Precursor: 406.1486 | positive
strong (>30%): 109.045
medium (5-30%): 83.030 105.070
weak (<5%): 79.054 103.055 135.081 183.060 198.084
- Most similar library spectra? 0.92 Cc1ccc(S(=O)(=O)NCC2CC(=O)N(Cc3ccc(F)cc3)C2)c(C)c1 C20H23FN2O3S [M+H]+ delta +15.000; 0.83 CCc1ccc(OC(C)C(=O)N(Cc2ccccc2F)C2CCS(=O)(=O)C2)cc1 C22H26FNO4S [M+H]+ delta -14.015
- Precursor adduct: [M+H]+
- What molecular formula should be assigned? C21H24FNO4S
- Identify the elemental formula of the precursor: C21H25FNO4S+
- Annotate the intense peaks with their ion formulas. 109.045 C7H6F+, 105.070 C8H9+
- Exam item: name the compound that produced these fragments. 2-(2,3-dimethylphenoxy)-N-(1,1-dioxo-1lambda6-thiolan-3-yl)-N-[(2-fluorophenyl)methyl]acetamide
- Inferred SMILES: Cc1cccc(OCC(=O)N(Cc2ccccc2F)C2CCS(=O)(=O)C2)c1C
- Instrument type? Bruker timsTOF Pro 2
- Which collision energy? 60 eV
- CCS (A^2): 197.1
